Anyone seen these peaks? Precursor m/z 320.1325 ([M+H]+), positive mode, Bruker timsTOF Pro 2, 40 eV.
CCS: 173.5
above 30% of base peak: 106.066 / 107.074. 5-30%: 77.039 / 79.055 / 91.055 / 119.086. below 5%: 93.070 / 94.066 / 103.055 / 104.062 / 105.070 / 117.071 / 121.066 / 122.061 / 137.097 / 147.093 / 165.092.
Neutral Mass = 319.1242
Precursor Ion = C17H22NO3S+
Fragments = 107.074 C7H9N+; 106.066 C7H8N+; 91.055 C7H7+
Diagnostic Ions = 91.055 = benzyl/tropylium, 77.039 = phenyl
Formula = C17H21NO3S
Rdbe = 8
Groups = methoxy, aniline nitrogen, sulfonamide, benzene ring
Smiles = COc1ccc(C(C)C)cc1S(=O)(=O)Nc1ccccc1C
